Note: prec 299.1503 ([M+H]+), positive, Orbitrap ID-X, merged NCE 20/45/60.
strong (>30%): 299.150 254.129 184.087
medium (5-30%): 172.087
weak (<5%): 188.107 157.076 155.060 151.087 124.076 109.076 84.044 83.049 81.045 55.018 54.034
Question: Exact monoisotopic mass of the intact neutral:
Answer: 298.1430
Question: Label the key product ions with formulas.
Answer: 254.129 C15H16N3O+, 184.087 C11H10N3+, 172.087 C10H10N3+
Question: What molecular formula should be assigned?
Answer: C16H18N4O2
Question: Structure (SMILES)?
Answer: NC(=O)C1(O)CCN(c2ccnc(-c3ccccc3)n2)CC1
